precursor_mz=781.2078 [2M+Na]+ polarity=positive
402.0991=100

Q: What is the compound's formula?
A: C18H21NO6S
Q: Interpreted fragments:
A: 402.0991 C18H21NNaO6S+
Q: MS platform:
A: Bruker timsTOF Pro 2
Q: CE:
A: 20 eV
Q: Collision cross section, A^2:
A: 267.1
